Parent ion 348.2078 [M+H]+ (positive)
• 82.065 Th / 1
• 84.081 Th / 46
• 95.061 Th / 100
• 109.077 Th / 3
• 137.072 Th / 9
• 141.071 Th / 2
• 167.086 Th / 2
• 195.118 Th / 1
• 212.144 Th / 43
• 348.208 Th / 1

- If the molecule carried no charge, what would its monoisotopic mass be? 347.1998
- Which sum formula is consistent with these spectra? C22H25N3O
- Which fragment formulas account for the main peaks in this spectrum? 212.144 C15H18N+; 137.072 C7H9N2O+; 95.061 C5H7N2+; 84.081 C5H10N+
- Connectivity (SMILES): Cn1cc(CCC(=O)N2CCC(c3cccc4ccccc34)CC2)cn1
- MS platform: Bruker timsTOF Pro 2
- Collision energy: 40 eV
- Collision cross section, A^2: 197.6
